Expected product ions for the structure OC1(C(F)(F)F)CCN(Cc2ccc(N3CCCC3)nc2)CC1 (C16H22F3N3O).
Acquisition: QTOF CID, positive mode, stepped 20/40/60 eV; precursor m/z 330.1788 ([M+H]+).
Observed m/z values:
m/z 107.061  8, 134.094  10, 147.093  7, 149.108  12, 162.115  7, 163.124  100, 182.079  5, 330.179  92
CCS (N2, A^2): 180.4
